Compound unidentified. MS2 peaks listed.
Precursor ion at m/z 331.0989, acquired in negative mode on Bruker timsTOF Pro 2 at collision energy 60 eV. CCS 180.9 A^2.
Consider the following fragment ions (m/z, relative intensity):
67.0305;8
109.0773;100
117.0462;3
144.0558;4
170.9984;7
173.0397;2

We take [M-H]-, so the intact neutral weighs 331.0989 + 1.0073 = 332.1062 Da.
81 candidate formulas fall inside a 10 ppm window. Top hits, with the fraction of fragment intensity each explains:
C14H13F5N4 +0.4 ppm, 100%
C11H17FN6O3S -1.5 ppm, 100%
C14H16N6O2S +1.9 ppm, 100%
C12H21N4O3PS -3.1 ppm, 100%
C13H18ClFN4O3 +3.1 ppm, 100%
Fragment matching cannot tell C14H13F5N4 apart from C14H16N6O2S; the correct formula is C14H16N6O2S (+1.9 ppm, RDBE 10).
With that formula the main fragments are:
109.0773 C6H9N2-, loss of C8H6N4O2S
67.0305 C3H3N2-, loss of C11H12N4O2S
Verdict: CC(C)n1cc(S(=O)(=O)Nc2ncn(-c3ccccc3)n2)cn1 (formula C14H16N6O2S).
